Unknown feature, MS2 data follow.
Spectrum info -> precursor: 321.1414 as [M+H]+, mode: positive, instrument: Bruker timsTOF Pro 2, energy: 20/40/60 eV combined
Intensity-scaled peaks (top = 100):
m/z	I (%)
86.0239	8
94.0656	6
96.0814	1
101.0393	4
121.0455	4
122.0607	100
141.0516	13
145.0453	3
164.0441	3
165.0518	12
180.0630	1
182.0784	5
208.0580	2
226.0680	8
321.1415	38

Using [M+H]+, the arithmetic 321.1414 - 1.0073 gives 320.1341 Da for M.
Formula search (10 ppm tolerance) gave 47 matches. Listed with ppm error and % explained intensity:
C12H24N4O2S2 +0.2 ppm, 81%
C17H18F2N2O2 +1.5 ppm, 100%
C11H20N4O7 +2.9 ppm, 82%
C12H19ClF2N6 +4.2 ppm, 81%
C10H15F3N8O +6.3 ppm, 89%
The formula C17H18F2N2O2 best accounts for the observed fragments, at +1.5 ppm and RDBE 9.
Main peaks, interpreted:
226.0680 C11H10F2NO2+, loss of C6H9N
165.0518 C10H7F2+, loss of C7H12N2O2
141.0516 C8H7F2+, loss of C9H12N2O2
94.0656 C6H8N+, loss of C11H11F2NO2
86.0239 C3H4NO2+, loss of C14H15F2N
Explained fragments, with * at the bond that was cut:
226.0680 *C(=O)N1CC(O)CC1c1cc(F)ccc1F
141.0516 *CC(*)c1cc(F)ccc1F
94.0656 *c1ccc(C)n1C
All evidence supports C17H18F2N2O2 with the connectivity Cc1ccc(C(=O)N2CC(O)CC2c2cc(F)ccc2F)n1C.
